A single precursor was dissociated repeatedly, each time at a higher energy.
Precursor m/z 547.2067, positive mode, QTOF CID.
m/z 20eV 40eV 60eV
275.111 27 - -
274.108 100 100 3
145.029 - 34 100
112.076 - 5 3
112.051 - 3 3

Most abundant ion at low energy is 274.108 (C15H16NO4+); at high energy it is 145.029 (C9H5O2+).
Adduct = [2M+H]+
Fragments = 274.108 C15H16NO4+; 145.029 C9H5O2+
Formula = C15H15NO4
Smiles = O=C(O)C1CCN(C(=O)c2coc3ccccc23)CC1
